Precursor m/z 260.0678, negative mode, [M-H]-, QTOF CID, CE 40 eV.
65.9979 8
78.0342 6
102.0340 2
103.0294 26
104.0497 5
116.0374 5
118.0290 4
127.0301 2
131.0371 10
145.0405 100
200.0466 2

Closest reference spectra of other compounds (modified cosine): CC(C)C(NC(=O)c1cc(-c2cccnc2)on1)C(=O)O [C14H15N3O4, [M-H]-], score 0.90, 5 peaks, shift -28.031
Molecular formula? C12H11N3O4
Seeing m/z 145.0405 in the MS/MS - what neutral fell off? C4H5NO3
Anyone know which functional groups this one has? carboxylic acid; amide; pyridine
Inferred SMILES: c1cc(-c2cc(C(=O)N(C)CC(=O)O)no2)ccn1
